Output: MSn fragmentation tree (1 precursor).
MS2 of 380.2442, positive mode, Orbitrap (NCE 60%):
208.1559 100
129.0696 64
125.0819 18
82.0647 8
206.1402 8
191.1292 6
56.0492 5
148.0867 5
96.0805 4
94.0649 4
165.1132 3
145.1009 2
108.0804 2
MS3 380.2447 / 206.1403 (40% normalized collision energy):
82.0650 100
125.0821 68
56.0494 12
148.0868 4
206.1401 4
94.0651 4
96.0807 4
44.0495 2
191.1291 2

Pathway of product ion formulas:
C22H30N5O+, minus C12H14O gives C10H16N5+
Precursor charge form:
[M+H]+
Formula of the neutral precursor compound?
C22H29N5O
Elucidated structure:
O=C(CC1CCc2ccccc2C1)N1CCC(c2nnc3n2CCNC3)CC1
